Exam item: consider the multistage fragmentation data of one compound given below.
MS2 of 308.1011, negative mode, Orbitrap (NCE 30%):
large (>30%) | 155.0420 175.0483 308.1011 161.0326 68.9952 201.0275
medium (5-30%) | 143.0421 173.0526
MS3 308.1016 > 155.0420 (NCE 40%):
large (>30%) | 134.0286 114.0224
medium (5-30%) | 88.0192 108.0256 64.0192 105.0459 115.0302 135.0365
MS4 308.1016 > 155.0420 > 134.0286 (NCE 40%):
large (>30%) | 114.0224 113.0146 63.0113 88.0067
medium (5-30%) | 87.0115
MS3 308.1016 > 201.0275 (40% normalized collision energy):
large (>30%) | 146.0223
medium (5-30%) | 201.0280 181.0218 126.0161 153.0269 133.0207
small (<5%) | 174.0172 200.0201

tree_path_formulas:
C15H13F3N3O- -(C8H8FNO)-> C7H5F2N2- -(FH2)-> C7H3FN2-
Adduct: [M-H]-
Formula: C15H14F3N3O
Smiles: O=C(CNc1ccc(C(F)(F)F)cn1)NCc1ccccc1
